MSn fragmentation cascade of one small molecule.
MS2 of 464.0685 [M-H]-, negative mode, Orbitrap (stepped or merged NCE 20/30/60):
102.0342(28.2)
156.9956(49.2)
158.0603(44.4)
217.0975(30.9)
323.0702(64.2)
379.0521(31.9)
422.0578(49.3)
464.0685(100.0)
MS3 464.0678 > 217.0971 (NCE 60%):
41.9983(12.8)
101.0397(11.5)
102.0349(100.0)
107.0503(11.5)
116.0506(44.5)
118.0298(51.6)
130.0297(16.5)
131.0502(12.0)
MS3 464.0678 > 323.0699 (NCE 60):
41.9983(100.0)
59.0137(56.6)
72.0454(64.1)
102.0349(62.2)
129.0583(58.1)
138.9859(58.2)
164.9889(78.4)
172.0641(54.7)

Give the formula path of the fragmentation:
C20H19ClN3O6S- -(C8H6ClNO4S)-> C12H13N2O2-
{"formula": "C20H20ClN3O6S", "name": "N-(4-{3-[(5-CHLORO-2-METHOXYPHENYL)SULFAMOYL]-4-METHOXYPHENYL}-3-METHYL-1,2-OXAZOL-5-YL)ACETAMIDE", "smiles": "COc1ccc(Cl)cc1NS(=O)(=O)c1cc(-c2c(C)noc2NC(C)=O)ccc1OC"}
